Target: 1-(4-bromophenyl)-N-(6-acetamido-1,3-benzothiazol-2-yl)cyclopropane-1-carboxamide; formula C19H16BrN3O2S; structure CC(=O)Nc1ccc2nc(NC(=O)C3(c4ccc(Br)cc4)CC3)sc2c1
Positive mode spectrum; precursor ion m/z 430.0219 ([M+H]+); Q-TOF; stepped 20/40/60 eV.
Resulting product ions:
115.055 | 12; 116.062 | 100; 194.981 | 5
430.023 | 20
Ion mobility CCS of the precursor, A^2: 199.9
